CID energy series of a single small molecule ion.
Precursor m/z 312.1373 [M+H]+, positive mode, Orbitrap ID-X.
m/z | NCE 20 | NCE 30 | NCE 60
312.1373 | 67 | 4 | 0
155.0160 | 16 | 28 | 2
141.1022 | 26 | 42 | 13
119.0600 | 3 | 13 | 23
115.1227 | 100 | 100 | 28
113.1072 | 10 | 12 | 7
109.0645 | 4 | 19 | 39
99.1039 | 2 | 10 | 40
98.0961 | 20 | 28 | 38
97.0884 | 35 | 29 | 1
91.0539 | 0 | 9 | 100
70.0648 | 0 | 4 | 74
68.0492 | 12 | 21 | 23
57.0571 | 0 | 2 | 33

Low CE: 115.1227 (C6H15N2+) most intense. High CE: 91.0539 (C7H7+) most intense.
Q: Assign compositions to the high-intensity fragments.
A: 155.0160 C7H7O2S+; 141.1022 C7H13N2O+; 115.1227 C6H15N2+; 113.1072 C6H13N2+; 99.1039 C6H13N+; 98.0961 C6H12N+; 97.0884 C6H11N+; 91.0539 C7H7+
Q: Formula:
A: C14H21N3O3S
Q: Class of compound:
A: Benzenesulfonamides
Q: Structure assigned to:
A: tolazamide
Q: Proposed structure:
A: Cc1ccc(S(=O)(=O)NC(=O)NN2CCCCCC2)cc1
